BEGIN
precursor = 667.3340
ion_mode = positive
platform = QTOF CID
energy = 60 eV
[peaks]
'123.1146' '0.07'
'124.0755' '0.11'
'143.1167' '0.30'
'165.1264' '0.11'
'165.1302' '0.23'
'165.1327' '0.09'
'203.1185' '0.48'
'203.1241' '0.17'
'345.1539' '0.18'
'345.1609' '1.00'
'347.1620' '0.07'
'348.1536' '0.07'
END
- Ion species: [2M+Na]+
- Candidate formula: C17H26N2O2S
- The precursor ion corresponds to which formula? C34H52N4NaO4S2+
- Peak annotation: 345.1609 C17H26N2NaO2S+; 143.1167 C7H15N2O+; 124.0755 C7H10NO+
- What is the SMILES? CC(C)Sc1ccc(C(C)NC(=O)N2CCCC(O)C2)cc1
